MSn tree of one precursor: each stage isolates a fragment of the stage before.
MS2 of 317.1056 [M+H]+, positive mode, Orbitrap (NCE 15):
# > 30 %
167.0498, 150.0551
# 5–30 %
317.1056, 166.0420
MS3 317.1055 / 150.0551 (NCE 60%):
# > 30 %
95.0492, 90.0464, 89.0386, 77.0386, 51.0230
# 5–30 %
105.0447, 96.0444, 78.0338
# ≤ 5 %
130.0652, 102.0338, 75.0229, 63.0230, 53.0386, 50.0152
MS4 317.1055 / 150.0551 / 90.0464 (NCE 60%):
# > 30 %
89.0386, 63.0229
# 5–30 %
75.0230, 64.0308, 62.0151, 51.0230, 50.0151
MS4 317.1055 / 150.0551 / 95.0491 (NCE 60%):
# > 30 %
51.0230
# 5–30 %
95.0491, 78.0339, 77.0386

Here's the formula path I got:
C17H18ClN2O2+, minus C9H10ClN gives C8H8NO2+, minus CH2NO2 gives C7H6+
C17H18ClN2O2+, minus C9H10ClN gives C8H8NO2+, minus C2HNO gives C6H7O+
What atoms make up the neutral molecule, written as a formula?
C17H17ClN2O2
Output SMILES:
O=C(NO)c1ccc(CN2CCCc3cc(Cl)ccc32)cc1
